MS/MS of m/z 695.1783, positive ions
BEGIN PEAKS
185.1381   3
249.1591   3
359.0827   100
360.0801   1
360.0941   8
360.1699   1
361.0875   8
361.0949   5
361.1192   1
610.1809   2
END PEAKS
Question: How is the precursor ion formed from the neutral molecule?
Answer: [2M+Na]+
Question: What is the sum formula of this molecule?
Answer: C16H17FN2O3S
Question: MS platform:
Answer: Bruker timsTOF Pro 2
Question: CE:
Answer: stepped 20/40/60 eV
